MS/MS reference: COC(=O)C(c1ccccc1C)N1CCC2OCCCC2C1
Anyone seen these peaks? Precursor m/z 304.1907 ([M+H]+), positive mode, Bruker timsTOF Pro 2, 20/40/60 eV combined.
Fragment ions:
(91.0544, 27); (103.0546, 55); (105.0702, 29); (121.0653, 16); (131.0497, 15); (135.0810, 80); (163.0761, 47); (304.1912, 100)
CCS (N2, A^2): 172.3
